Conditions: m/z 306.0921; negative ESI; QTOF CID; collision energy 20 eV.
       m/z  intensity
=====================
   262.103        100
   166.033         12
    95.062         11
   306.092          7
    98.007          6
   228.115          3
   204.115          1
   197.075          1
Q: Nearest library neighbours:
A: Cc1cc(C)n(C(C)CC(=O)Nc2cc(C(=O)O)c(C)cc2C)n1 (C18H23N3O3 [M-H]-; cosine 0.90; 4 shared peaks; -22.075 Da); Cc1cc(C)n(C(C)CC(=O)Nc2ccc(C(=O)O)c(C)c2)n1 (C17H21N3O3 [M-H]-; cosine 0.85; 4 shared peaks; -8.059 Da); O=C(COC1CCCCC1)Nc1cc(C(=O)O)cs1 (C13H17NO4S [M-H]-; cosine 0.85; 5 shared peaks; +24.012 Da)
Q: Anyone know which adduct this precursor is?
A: [M-H]-
Q: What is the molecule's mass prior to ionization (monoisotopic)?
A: 307.0991
Q: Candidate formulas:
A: C14H14F5NO (-0.6 ppm), C14H17N3O3S (+1.0 ppm), C11H15F6NO2 (-4.3 ppm), C13H20Cl2FN3 (-8.0 ppm); 47 CHNOPSFCl formulas within 10 ppm
Q: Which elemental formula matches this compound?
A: C14H17N3O3S
Q: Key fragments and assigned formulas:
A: 262.103 C13H16N3OS-, 166.033 C8H8NOS-, 98.007 C4H4NS-, 95.062 C5H7N2-
Q: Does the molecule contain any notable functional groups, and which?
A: carboxylic acid, amide, thiophene, pyrazole
Q: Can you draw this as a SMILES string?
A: Cc1cc(C)n(C(C)CC(=O)Nc2cc(C(=O)O)cs2)n1
